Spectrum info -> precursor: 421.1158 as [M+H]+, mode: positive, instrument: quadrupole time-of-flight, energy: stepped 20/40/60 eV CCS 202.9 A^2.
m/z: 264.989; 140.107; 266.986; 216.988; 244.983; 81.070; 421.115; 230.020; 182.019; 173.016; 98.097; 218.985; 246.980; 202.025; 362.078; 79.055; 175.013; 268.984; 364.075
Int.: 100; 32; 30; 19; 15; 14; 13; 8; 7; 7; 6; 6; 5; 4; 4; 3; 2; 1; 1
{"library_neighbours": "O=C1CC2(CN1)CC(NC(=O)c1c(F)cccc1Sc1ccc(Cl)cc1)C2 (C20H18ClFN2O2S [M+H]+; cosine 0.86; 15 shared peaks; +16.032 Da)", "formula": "C21H22ClFN2O2S", "precursor_ion": "C21H23ClFN2O2S+", "smiles": "CC(=O)NC1CCC(NC(=O)c2c(F)cccc2Sc2ccc(Cl)cc2)CC1"}
